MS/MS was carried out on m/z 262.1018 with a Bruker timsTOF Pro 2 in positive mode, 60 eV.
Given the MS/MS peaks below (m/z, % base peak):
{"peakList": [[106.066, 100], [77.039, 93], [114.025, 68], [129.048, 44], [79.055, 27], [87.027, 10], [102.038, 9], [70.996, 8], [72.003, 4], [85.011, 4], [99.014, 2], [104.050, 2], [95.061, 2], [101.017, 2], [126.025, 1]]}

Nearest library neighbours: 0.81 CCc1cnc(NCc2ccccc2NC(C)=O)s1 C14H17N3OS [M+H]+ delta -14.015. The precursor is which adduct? [M+H]+. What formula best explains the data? C13H15N3OS. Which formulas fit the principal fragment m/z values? 129.048 C5H9N2S+, 114.025 C4H6N2S+, 106.066 C7H8N+, 79.055 C6H7+, 77.039 C6H5+. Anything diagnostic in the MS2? 77.039 = phenyl. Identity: N-(4-ethyl-1,3-thiazol-2-yl)-2-(phenylamino)acetamide. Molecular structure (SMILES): c1(NC(=O)CNc2ccccc2)nc(CC)cs1.
